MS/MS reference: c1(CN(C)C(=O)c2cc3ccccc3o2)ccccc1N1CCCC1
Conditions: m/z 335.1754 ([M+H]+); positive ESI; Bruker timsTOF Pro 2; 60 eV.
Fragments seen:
```
• 89.038 : 13% C7H5+
• 91.054 : 87% C7H7+
• 117.057 : 23% C8H7N+
• 118.065 : 78% C8H8N+
• 145.029 : 26% C9H5O2+
• 158.097 : 23% C11H12N+
• 160.113 : 100% C11H14N+
```
CCS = 181.3
